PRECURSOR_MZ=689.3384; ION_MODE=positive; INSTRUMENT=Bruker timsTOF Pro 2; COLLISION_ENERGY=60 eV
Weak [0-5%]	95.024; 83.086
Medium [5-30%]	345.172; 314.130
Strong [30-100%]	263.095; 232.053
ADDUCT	[2M+H]+
FORMULA	C18H21FN4O2
FRAGMENTS	345.172 C18H22FN4O2+; 314.130 C17H17FN3O2+
SMILES	CNC(=O)c1cc(NC(=O)c2cnn(C3CCCCC3)c2)ccc1F
